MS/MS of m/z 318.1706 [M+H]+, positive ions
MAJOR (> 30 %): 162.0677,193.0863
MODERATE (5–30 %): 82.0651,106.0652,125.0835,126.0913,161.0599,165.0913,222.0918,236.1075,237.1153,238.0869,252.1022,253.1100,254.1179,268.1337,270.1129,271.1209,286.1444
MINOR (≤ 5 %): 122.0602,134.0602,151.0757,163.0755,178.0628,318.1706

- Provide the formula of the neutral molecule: C18H23NO4
- Class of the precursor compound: Quinolines and derivatives / Benzoquinolines
- Which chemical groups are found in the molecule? alcohol, methoxy, tertiary amine, benzene ring
- SMILES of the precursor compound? C1CC2=CC(OC)C(O)C3c4cc(OC)c(OC)cc4CN1C23
- Give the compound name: Galanthine
- Taxonomic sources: Zephyranthes citrina, Zephyranthes carinata, Lycoris incarnata, Hippeastrum puniceum, among others
- Instrument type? Orbitrap ID-X
- Energy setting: NCE 45
